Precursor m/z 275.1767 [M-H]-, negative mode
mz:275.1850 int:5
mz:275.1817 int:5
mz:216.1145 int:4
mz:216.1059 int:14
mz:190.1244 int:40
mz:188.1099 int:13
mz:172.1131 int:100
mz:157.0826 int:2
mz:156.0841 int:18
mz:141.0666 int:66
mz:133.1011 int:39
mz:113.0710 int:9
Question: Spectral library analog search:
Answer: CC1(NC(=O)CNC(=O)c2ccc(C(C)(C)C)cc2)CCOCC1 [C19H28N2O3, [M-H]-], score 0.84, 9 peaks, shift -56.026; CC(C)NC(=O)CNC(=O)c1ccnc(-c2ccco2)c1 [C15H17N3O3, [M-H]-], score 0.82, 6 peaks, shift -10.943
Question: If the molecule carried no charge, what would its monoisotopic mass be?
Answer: 276.1838
Question: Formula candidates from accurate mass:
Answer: C16H24N2O2 (+0.7 ppm), C9H24N8S (-1.8 ppm), C15H29ClO2 (-5.9 ppm), C9H21FN8O (+6.3 ppm); 8 CHNOPSFCl formulas within 10 ppm
Question: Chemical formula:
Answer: C16H24N2O2
Question: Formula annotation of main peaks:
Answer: 216.1059 C13H14NO2-, 190.1244 C12H16NO-, 188.1099 C12H14NO-, 172.1131 C12H14N-, 156.0841 C11H10N-, 141.0666 C6H9N2O2-, 133.1011 C10H13-, 113.0710 C5H9N2O-
Question: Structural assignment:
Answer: CC(C)(C)c1ccc(C(=O)NCC(=O)NCCC)cc1
Question: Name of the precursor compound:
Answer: 2-[(4-tert-butylphenyl)formamido]-N-propylacetamide
Question: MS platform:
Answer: Bruker timsTOF Pro 2
Question: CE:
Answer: 40 eV
Question: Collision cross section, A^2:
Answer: 179.2
